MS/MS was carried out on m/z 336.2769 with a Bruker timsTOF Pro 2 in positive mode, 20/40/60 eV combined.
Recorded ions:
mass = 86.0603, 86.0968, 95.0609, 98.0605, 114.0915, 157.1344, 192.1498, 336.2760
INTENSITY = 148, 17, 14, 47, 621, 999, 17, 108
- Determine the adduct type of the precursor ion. [M+H]+
- Monoisotopic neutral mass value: 335.2685
- PRECURSOR_FORMULA: C18H34N5O+
- MS2 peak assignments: 157.1344 C8H17N2O+; 114.0915 C6H12NO+; 98.0605 C5H8NO+; 86.0603 C4H8NO+
- Interpret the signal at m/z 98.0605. C5H8NO+
- What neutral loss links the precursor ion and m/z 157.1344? C10H17N3
- Formula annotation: C18H33N5O
- Ring/double-bond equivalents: 5
- Identify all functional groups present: amide; tertiary amine; piperidine; imidazole
- Suggested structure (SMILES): n1cc(C2C(CN(C)CCC(=O)N(C)CC)CCCN2C)n(C)c1
